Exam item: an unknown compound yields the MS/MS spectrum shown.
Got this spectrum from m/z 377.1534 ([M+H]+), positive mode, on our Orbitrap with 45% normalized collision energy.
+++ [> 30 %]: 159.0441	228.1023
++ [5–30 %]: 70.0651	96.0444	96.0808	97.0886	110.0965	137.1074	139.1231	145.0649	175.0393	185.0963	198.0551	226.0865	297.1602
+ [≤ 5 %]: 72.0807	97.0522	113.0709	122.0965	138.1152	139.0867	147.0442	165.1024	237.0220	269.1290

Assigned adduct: [M+H]+. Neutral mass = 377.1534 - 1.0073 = 376.1461 Da.
Got 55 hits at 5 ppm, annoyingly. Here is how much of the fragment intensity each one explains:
C17H18F2N6O2 +0.5 ppm, 93%
C18H22FN4O2P -0.8 ppm, 97%
C19H24N2O4S +1.2 ppm, 100%
C19H22ClFN4O -1.3 ppm, 91%
Best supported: C19H24N2O4S, mass error +1.2 ppm, RDBE 9.
Product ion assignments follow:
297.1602 C18H21N2O2+, loss of CH4O2S
228.1023 C14H14NO2+, loss of C5H11NO2S
159.0441 C10H7O2+, loss of C9H18N2O2S
137.1074 C8H13N2+, loss of C11H12O4S
110.0965 C7H12N+, loss of C12H13NO4S
Annotation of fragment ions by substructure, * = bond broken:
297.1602 *Cc1c(C(=O)N2CCC(N3CCCC3)C2)oc2ccccc12
228.1023 *Cc1c(C(=O)N2CCC(*)C2)oc2ccccc12
159.0441 *Cc1c(C(*)=O)oc2ccccc12
137.1074 *N1CCC(N2CCCC2)C1
It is 1'-[3-(methanesulfonylmethyl)-1-benzofuran-2-carbonyl]-1,3'-bipyrrolidine, C19H24N2O4S; SMILES string C1CCN(C2CCN(C(=O)c3oc4ccccc4c3CS(C)(=O)=O)C2)C1.
